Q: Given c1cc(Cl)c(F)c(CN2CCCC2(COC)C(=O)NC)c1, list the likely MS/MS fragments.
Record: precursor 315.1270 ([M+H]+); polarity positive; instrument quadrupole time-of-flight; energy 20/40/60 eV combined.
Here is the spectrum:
big peaks (> 30 %)	143.0066 [C7H5ClF+] / 256.0905 [C13H16ClFNO+]
mid-size peaks (5–30 %)	107.0300 [C7H4F+] / 283.1013 [C14H17ClFN2O+] / 315.1273 [C15H21ClFN2O2+]
small peaks (≤ 5 %)	226.0805 [C12H14ClFN+]
CCS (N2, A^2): 169.5
